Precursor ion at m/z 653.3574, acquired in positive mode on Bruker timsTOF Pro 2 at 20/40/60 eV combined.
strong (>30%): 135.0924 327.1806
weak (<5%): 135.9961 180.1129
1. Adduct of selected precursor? [2M+H]+
2. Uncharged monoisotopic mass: 326.1743
3. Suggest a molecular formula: C18H22N4O2
4. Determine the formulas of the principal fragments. 327.1806 C18H23N4O2+; 180.1129 C9H14N3O+; 135.0924 C8H11N2+
5. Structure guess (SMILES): CN(C)c1ccc(CNC(=O)C2NCCOc3ccccc32)cn1
6. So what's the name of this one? N-{[6-(dimethylamino)pyridin-3-yl]methyl}-2,3,4,5-tetrahydro-1,4-benzoxazepine-5-carboxamide
